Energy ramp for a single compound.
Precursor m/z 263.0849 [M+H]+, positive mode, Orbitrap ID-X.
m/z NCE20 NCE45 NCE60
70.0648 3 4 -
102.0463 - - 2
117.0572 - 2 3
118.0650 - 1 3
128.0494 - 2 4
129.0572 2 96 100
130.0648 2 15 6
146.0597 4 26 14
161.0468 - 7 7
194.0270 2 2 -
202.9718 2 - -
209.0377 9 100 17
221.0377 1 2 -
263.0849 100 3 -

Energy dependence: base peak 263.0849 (C13H15N2O2S+) at low CE -> 129.0572 (C9H7N+) at high CE.
1. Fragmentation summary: 209.0377 C9H9N2O2S+, 130.0648 C9H8N+, 129.0572 C9H7N+
2. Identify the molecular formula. C13H14N2O2S
3. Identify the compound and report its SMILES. O=S(=O)(NCC1CC1)c1ccc2ncccc2c1
